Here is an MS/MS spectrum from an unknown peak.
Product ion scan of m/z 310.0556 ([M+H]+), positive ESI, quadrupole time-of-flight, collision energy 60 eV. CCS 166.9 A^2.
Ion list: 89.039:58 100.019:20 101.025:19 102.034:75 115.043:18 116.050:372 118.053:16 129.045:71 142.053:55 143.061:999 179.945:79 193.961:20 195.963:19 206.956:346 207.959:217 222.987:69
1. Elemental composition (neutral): C13H16BrN3O
2. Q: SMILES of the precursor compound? CC(C)NC(=O)CN(C)c1ccc(C#N)cc1Br
